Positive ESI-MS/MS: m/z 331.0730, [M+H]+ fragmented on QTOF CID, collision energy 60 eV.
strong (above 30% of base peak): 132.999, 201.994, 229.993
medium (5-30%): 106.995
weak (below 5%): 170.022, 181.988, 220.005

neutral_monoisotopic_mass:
330.0650
Precursor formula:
C14H14F3N2O2S+
Which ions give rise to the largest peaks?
201.994 C8H3F3NS+
What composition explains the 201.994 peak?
C8H3F3NS+
How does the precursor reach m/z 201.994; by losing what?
C6H11NO2
What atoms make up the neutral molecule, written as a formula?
C14H13F3N2O2S
Rings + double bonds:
8
Substructures:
amide; alcohol; benzene ring; pyrrolidine; thiazole; trifluoromethyl
Propose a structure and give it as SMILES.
C1CN(C(=O)c2cccc3sc(C(F)(F)F)nc23)CC1(C)O
